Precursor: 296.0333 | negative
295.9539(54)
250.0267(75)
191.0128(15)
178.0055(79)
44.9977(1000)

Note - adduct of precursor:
[M+HCOO]-
Predicted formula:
C12H10ClNO3
Main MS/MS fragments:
250.0267 C12H9ClNO3-; 44.9977 CHO2-
Compound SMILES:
CCn1cc(C(=O)O)c(=O)c2cc(Cl)ccc21
Give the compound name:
6-chloro-1-ethyl-4-oxo-1,4-dihydroquinoline-3-carboxylic acid
Which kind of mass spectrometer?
Orbitrap ID-X
CE:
NCE 15%
